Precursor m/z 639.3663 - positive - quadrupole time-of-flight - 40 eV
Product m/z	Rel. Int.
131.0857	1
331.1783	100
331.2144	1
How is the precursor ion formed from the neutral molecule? [2M+Na]+
Exact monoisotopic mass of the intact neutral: 308.1889
Formula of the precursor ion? C40H48N4NaO2+
Annotated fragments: 331.1783 C20H24N2NaO+
Label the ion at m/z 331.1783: C20H24N2NaO+
Write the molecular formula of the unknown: C20H24N2O
RDB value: 10
Which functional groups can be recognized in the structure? amide, secondary amine, benzene ring
Compound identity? N-(2,3-dimethylphenyl)-2-[(1-phenylcyclobutyl)amino]acetamide
Proposed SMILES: Cc1cccc(NC(=O)CNC2(c3ccccc3)CCC2)c1C
